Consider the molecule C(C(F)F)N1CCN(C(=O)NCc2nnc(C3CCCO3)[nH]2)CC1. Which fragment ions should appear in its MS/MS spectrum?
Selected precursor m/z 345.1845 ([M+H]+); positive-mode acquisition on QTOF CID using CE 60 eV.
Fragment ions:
    88.056: 315 C4H7FN+
    92.031: 113 C3H4F2N+
    96.045: 169 C5H6NO+
    106.065: 84
    108.062: 999 C4H8F2N+
    120.063: 78 C5H8F2N+
    122.073: 105
    134.072: 640
    149.089: 114 C6H11F2N2+
    151.105: 477 C6H13F2N2+
    177.082: 113
